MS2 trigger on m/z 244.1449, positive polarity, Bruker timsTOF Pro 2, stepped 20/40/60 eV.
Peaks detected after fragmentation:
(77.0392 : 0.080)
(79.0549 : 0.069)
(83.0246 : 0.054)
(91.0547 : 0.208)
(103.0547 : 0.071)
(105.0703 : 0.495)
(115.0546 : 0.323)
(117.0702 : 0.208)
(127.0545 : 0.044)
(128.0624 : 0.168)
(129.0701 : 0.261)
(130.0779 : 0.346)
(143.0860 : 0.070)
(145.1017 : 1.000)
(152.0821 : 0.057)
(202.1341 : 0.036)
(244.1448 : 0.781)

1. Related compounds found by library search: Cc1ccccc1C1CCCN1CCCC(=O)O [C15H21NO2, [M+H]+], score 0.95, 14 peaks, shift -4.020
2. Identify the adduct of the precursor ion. [M+H]+
3. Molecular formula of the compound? C14H17N3O
4. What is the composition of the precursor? C14H18N3O+
5. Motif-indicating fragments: 91.0547 = benzyl/tropylium; 77.0392 = phenyl
6. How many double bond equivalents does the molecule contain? 8
7. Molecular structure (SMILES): Cc1nnc(N2CCCC2c2ccccc2C)o1
8. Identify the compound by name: 2-methyl-5-[2-(2-methylphenyl)pyrrolidin-1-yl]-1,3,4-oxadiazole
